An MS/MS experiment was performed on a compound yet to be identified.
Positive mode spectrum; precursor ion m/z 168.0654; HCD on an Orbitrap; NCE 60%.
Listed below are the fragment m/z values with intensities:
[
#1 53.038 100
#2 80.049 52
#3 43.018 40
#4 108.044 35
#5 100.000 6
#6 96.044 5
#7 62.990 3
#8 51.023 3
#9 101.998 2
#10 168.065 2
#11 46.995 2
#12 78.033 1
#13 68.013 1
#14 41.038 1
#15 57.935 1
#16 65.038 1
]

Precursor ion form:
[M+H]+
Determine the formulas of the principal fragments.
108.044 C6H6NO+; 96.044 C5H6NO+; 80.049 C5H6N+
The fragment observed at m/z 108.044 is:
C6H6NO+
Based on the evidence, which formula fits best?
C8H9NO3
List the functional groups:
carboxylic acid
Annotation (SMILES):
Cc1oc(C2CC2)nc1C(=O)O
